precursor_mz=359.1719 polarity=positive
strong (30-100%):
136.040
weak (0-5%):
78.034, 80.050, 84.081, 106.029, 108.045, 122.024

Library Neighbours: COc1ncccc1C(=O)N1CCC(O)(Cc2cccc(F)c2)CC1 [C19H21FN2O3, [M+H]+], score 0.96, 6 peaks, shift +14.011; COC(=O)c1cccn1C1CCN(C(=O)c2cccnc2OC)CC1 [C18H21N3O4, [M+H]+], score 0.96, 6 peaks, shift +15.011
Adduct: [M+H]+
Candidate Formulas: C18H22N4O4 (+1.4 ppm), C14H29F2N2O2PS (-2.6 ppm), C14H30O8S (-4.2 ppm), C12H23N8O3P (+4.3 ppm), C12H24F2N4O6 (-4.9 ppm); 67 CHNOPSFCl formulas within 10 ppm
Formula: C18H22N4O4
Groups: amide; methoxy; pyridine; piperidine
Smiles: COc1ncccc1C(=O)N1CCCCC1c1nnc(C2CCCO2)o1
Instrument: Bruker timsTOF Pro 2
Collision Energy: 40 eV
Ccs: 185.1
